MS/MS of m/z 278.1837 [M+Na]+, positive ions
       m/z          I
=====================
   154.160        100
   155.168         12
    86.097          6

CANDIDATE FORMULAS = C13H25N3O2 (-0.8 ppm), C11H24F3N3 (+8.8 ppm), C9H21N9 (+9.7 ppm)
FORMULA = C13H25N3O2
PRECURSOR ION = C13H25N3NaO2+
GROUPS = amide, imide, tertiary amine, urea
NAME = [3-(4-propylazepan-1-yl)propanoyl]urea
SMILES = CCCC1CCCN(CCC(=O)NC(N)=O)CC1
INSTRUMENT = Bruker timsTOF Pro 2
COLLISION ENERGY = 40 eV
CCS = 174.9
